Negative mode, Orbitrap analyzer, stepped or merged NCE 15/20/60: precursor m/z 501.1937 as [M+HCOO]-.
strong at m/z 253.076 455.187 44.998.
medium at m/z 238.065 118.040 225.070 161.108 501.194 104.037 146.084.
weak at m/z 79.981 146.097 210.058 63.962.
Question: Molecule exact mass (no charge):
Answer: 456.1944
Question: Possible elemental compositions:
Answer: C24H29ClF4N2 (-0.1 ppm), C22H28N6O3S (+2.5 ppm), C18H33F5O5S (-3.0 ppm), C27H30F2O2S (+4.5 ppm); 100 CHNOPSFCl formulas within 5 ppm
Question: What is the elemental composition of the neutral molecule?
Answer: C22H28N6O3S
Question: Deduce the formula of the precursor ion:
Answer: C23H29N6O5S-
Question: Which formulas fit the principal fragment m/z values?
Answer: 455.187 C22H27N6O3S-; 253.076 C10H13N4O2S-; 238.065 C10H12N3O2S-; 161.108 C10H13N2-; 118.040 C6H4N3-
Question: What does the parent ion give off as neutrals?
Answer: CH2O2 (formic acid from the adduct) to 455.187
Question: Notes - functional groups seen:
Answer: amide, sulfonamide, benzene ring, pyridine, piperidine
Question: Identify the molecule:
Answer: 1-{[1-(BUTAN-2-YL)-1H-1,2,3-BENZOTRIAZOL-5-YL]SULFONYL}-N-[(PYRIDIN-3-YL)METHYL]PIPERIDINE-4-CARBOXAMIDE
Question: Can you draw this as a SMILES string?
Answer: CCC(C)n1nnc2cc(S(=O)(=O)N3CCC(C(=O)NCc4cccnc4)CC3)ccc21
